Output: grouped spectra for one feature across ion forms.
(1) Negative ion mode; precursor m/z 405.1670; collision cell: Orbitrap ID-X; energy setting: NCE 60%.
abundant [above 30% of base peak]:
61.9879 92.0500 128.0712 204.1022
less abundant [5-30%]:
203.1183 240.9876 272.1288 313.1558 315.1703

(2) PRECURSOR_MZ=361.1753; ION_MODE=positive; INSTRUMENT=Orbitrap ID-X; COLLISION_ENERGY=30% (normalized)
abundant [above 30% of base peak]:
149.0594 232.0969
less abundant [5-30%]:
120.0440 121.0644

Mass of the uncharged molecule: 360.1688 from 405.1670 as [M+HCOO]-; 360.1680 from 361.1753 as [M+H]+.
{"formula": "C19H24N2O5", "fragments": "from the [M+H]+ precursor, 232.0969 C13H14NO3+, 120.0440 C7H6NO+", "smiles": "O=C(O)C1CCN(C(=O)c2ccc(NC(=O)C3CCCOC3)cc2)CC1"}
